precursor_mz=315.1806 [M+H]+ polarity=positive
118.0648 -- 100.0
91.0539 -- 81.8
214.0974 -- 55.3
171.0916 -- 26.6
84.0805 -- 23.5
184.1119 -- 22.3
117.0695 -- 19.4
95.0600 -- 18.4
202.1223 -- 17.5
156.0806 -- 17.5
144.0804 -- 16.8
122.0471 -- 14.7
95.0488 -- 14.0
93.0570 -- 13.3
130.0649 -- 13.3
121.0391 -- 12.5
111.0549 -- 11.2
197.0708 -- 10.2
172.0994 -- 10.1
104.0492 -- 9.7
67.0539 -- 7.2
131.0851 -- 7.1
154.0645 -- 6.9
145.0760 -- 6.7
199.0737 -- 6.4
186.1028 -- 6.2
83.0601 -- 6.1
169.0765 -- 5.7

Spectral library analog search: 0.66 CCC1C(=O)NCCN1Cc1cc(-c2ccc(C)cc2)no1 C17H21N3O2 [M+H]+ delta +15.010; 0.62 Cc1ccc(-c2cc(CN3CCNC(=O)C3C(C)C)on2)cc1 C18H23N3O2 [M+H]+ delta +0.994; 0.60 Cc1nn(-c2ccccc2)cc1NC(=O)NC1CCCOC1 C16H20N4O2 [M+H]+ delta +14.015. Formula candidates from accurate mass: C9H26N6O4S (-1.0 ppm), C16H26O6 (+1.2 ppm), C17H22N4O2 (-3.0 ppm), C9H24ClFN8O (-3.9 ppm); 16 CHNOPSFCl formulas within 5 ppm. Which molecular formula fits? C17H22N4O2. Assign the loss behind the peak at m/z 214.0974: C5H11NO. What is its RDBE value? 9. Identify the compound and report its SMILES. Cc1nn(-c2ccccc2)c(C)c1NC(=O)NCC1CCCO1. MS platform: Orbitrap ID-X. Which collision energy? NCE 60%.
